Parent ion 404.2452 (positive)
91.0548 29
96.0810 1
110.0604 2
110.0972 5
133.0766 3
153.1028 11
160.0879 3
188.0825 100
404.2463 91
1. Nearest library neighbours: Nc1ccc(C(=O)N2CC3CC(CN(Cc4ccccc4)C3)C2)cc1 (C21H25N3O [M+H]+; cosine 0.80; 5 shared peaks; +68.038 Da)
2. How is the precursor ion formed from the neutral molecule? [M+H]+
3. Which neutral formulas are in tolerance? C24H29N5O (+1.8 ppm), C23H33NO5 (+5.1 ppm), C21H35F2NO2S (+5.6 ppm), C18H34FN5O2S (-9.4 ppm); 47 CHNOPSFCl formulas within 10 ppm
4. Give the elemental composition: C24H29N5O
5. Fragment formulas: 188.0825 C10H10N3O+, 153.1028 C8H13N2O+, 110.0972 C7H12N+, 91.0548 C7H7+
6. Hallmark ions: 91.0548 = benzyl/tropylium
7. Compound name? 2-benzyl-7-{2,5,7-trimethylpyrazolo[1,5-a]pyrimidine-3-carbonyl}-2,7-diazaspiro[4.4]nonane
8. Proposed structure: Cc1cc(C)n2nc(C)c(C(=O)N3CCC4(CCN(Cc5ccccc5)C4)C3)c2n1
9. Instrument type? Bruker timsTOF Pro 2
10. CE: 20/40/60 eV combined
11. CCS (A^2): 201.0
